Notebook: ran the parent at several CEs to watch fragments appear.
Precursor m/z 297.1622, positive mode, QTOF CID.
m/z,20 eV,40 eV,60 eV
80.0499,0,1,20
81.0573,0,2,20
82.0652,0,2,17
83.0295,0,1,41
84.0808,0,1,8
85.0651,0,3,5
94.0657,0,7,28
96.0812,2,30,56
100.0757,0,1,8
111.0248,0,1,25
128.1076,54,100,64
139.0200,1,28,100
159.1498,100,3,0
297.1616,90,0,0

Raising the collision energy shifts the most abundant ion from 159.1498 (C8H19N2O+) to 139.0200 (C7H4FO2+).
Ionized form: [M+H]+. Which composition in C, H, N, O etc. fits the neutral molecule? C15H21FN2O3. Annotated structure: COC1CC(CN(C)C(=O)c2ccc(F)cc2O)N(C)C1.
